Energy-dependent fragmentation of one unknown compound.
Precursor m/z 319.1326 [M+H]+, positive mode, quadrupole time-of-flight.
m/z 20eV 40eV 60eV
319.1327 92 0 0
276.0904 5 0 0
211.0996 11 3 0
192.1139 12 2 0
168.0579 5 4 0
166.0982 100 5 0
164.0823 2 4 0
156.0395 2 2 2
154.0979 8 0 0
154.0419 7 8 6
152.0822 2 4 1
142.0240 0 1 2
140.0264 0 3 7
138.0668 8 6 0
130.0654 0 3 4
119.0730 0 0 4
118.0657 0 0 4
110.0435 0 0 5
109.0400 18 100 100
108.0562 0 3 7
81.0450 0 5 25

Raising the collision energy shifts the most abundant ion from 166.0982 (C8H12N3O+) to 109.0400 (C5H5N2O+).
{"fragments": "211.0996 C11H16ClN2+; 192.1139 C10H14N3O+; 166.0982 C8H12N3O+; 109.0400 C5H5N2O+; 81.0450 C4H5N2+", "formula": "C16H19ClN4O", "smiles": "Cc1nc(C(=O)N2CCCN(c3ccccc3Cl)CC2)c[nH]1"}
